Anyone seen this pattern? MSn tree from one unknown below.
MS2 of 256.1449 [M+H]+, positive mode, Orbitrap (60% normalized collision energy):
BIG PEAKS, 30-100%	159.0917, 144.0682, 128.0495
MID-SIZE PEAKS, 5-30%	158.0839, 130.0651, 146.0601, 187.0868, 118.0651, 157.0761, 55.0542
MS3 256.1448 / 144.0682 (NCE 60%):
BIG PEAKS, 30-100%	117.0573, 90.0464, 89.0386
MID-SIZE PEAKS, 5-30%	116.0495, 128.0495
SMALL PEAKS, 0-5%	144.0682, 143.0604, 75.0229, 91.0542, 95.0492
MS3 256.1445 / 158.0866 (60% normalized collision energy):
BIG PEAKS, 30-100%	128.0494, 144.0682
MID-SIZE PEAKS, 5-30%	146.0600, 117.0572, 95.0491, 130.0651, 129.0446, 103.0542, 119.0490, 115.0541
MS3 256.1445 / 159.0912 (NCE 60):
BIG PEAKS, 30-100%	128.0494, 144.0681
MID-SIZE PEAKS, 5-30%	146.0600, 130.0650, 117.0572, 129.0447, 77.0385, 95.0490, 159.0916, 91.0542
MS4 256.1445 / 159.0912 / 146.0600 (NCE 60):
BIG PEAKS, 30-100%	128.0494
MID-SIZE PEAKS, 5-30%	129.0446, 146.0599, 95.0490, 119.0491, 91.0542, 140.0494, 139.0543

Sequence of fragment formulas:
C15H18N3O+, minus C6H10NO gives C9H8N2+
C15H18N3O+, minus C5H7NO gives C10H11N2+
FORMULA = C15H17N3O
SMILES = CNc1cc(C(=O)N2CCCC2)c2ccccc2n1
